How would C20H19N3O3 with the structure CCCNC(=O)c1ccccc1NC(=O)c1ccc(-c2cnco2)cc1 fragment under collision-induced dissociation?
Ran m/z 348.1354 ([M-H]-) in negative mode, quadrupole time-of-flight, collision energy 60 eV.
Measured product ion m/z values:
+++ > 30 %: 115.043 / 144.046 | ++ 5–30 %: 161.036 / 205.078 / 233.073 / 259.076 | + ≤ 5 %: 114.035 / 118.030 / 141.046 / 203.083 / 204.069 / 231.080 / 258.066 / 271.074 / 272.083
